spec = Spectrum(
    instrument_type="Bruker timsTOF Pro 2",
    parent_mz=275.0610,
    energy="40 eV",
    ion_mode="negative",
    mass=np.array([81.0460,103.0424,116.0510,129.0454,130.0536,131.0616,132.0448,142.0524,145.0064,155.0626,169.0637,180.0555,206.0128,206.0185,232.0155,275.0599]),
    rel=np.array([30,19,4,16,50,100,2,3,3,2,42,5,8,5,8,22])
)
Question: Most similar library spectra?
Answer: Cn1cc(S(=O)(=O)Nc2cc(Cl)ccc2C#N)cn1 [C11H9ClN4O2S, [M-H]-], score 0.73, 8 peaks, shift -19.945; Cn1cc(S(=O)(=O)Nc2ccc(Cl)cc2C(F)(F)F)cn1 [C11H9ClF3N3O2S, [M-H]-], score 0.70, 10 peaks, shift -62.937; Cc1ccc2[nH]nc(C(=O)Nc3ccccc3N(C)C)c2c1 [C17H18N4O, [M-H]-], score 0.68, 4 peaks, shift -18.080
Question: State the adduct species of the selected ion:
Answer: [M-H]-
Question: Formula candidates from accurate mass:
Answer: C12H12N4O2S (+0.7 ppm), C8H15ClF2N2O4 (-2.0 ppm), C10H14FN2O4P (+2.7 ppm); 44 CHNOPSFCl formulas within 10 ppm
Question: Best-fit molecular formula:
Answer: C12H12N4O2S
Question: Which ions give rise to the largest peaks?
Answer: 131.0616 C8H7N2-, 130.0536 C8H6N2-, 81.0460 C4H5N2-
Question: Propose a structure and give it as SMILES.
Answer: c1(NS(=O)(=O)c2cnn(C)c2)cccc(C)c1C#N
Question: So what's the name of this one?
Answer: N-(2-cyano-3-methylphenyl)-1-methyl-1H-pyrazole-4-sulfonamide
